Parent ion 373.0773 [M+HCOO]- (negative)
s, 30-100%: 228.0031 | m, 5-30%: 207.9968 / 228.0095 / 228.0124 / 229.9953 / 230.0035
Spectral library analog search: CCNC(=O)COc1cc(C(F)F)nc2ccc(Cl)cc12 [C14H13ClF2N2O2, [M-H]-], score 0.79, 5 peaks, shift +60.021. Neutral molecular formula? C15H15ClF2N2O2. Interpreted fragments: 228.0031 C10H5ClF2NO-, 207.9968 C10H4ClFNO-. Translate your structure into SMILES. CC(C)NC(=O)COc1cc(C(F)F)nc2ccc(Cl)cc12. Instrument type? Bruker timsTOF Pro 2. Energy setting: 40 eV. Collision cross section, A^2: 182.3.
